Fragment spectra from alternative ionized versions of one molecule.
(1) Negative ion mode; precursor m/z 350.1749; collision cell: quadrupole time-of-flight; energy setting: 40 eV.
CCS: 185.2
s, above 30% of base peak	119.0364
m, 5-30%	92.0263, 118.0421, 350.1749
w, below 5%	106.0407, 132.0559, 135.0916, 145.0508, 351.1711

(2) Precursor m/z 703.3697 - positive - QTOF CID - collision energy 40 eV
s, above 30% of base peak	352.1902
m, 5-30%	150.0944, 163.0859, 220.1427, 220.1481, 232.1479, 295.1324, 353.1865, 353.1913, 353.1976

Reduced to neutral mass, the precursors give 351.1822 from 350.1749 as [M-H]-, 351.1812 from 703.3697 as [2M+H]+.
1. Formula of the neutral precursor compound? C18H21N7O
2. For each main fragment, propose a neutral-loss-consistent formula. from the [M-H]- precursor, 135.0916 C8H11N2-, 119.0364 C5H3N4-, 118.0421 C6H4N3-, 92.0263 C4H2N3-
3. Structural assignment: Cn1ccnc1C1C(CNc2nccc(C#N)n2)CCC(=O)N1C1CC1
